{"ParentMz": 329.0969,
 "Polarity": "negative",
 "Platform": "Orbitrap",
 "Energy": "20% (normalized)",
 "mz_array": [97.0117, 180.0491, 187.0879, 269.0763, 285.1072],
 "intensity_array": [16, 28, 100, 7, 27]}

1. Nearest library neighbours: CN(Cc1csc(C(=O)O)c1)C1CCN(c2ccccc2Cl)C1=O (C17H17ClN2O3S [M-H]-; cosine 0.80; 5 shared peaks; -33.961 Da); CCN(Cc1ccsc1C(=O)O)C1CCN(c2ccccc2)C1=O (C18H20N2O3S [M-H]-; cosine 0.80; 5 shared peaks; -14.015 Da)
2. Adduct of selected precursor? [M-H]-
3. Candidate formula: C17H18N2O3S
4. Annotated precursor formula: C17H17N2O3S-
5. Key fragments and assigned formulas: 285.1072 C16H17N2OS-, 269.0763 C15H13N2OS-, 187.0879 C11H11N2O-, 180.0491 C9H10NOS-, 97.0117 C5H5S-
6. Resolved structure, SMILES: CN(Cc1ccsc1C(=O)O)C1CCN(c2ccccc2)C1=O
